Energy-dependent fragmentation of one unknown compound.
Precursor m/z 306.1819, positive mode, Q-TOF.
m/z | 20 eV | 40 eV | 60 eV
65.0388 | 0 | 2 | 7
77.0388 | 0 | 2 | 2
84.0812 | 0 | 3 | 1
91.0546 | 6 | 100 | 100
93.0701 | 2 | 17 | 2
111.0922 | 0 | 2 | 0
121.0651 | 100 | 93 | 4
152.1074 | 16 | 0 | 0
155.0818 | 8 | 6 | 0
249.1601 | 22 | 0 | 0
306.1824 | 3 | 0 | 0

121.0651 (C8H9O+) dominates at low energy and 91.0546 (C7H7+) at high energy.
adduct: [M+H]+
fragments: 249.1601 C14H21N2O2+, 152.1074 C9H14NO+, 121.0651 C8H9O+, 93.0701 C7H9+, 91.0546 C7H7+
formula: C16H23N3O3
smiles: COc1ccccc1CN(C)C(=O)NC1CCCCNC1=O
name: 3-[(2-methoxyphenyl)methyl]-3-methyl-1-(2-oxoazepan-3-yl)urea
